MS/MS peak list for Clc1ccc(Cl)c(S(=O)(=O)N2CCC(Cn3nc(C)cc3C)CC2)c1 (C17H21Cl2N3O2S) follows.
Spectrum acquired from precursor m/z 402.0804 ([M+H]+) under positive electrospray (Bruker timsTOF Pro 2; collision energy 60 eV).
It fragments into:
```
82.0651[15%] "C5H8N+"
96.0809[21%] "C6H10N+"
97.0765[17%] "C5H9N2+"
97.0887[13%] "C6H11N+"
108.9844[11%] "C6H2Cl+"
109.0762[15%] "C6H9N2+"
144.9611[100%] "C6H3Cl2+"
172.9673[26%]
208.9231[17%] "C6H3Cl2O2S+"
```
Ion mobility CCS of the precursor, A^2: 185.2
